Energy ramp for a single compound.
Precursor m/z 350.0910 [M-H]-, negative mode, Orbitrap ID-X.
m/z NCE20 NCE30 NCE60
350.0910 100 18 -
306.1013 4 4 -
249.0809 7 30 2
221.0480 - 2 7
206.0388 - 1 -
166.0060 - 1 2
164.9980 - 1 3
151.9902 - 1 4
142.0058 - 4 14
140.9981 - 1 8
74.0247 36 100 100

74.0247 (C2H4NO2-) becomes the base peak at high energy, while 350.0910 (C16H17ClN3O4-) holds that role at low energy.
1. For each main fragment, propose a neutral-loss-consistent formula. 249.0809 C13H14ClN2O-, 74.0247 C2H4NO2-
2. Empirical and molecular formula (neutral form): C16H18ClN3O4
3. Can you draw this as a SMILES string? O=C(O)CNC(=O)CN1CCC(c2nc3cc(Cl)ccc3o2)CC1
